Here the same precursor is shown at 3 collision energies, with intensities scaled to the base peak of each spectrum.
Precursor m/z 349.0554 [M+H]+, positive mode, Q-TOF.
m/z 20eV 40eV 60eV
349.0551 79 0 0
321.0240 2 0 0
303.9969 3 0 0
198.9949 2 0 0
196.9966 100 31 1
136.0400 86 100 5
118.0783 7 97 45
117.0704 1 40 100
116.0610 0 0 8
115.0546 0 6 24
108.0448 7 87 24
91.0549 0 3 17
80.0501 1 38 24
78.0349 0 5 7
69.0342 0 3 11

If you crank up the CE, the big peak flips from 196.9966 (C9H10Br+) to 117.0704 (C9H9+).
{"formula": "C16H17BrN2O2", "smiles": "Cc1c(Br)cccc1CCNC(=O)c1ncoc1C1CC1"}
